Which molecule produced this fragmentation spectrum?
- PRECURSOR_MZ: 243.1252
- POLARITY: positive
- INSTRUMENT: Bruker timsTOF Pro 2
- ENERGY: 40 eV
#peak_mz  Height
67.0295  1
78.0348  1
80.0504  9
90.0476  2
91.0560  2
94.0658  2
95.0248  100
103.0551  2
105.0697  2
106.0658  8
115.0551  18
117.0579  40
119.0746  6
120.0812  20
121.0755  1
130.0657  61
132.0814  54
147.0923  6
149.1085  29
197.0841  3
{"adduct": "[M+H]+", "fragments": "149.1085 C9H13N2+, 132.0814 C9H10N+, 130.0657 C9H8N+, 120.0812 C8H10N+, 117.0579 C8H7N+, 115.0551 C9H7+, 95.0248 C4H3N2O+, 80.0504 C5H6N+", "formula": "C13H14N4O", "rdbe": "9", "groups": "amide; pyridine; pyrrolidine; imidazole", "name": "3-[1-(1H-imidazole-5-carbonyl)pyrrolidin-2-yl]pyridine", "smiles": "O=C(c1cnc[nH]1)N1CCCC1c1cccnc1"}
